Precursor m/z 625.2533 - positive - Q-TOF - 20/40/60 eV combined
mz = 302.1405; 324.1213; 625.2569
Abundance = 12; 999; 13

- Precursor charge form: [2M+Na]+
- Formula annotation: C17H19NO4
- Major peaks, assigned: 324.1213 C17H19NNaO4+
